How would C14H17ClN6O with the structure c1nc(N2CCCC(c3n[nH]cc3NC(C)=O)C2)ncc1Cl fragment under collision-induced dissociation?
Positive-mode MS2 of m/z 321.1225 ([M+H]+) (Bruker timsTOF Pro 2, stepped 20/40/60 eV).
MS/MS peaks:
321.123 (100), 142.017 (29), 182.049 (27), 279.113 (16), 150.103 (14), 96.056 (9), 133.076 (8), 196.064 (7), 174.103 (7), 192.114 (6), 123.093 (6), 303.111 (6)
